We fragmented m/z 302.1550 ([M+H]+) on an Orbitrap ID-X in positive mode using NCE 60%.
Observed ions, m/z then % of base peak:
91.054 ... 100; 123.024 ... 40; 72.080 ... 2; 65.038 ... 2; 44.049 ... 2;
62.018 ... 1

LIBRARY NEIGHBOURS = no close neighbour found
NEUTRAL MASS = 301.1478
CANDIDATE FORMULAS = C18H20FNO2 (-0.3 ppm), C13H21ClFN5 (+2.6 ppm), C13H23F4NS (-3.4 ppm), C12H26Cl2FN3 (-3.5 ppm), C11H17F2N7O (+4.8 ppm); 14 CHNOPSFCl formulas within 5 ppm
FORMULA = C18H20FNO2
FRAGMENTS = 123.024 C7H4FO+, 91.054 C7H7+
NAME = 1-[benzyl(methyl)amino]propan-2-yl 4-fluorobenzoate
SMILES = CC(CN(C)Cc1ccccc1)OC(=O)c1ccc(F)cc1
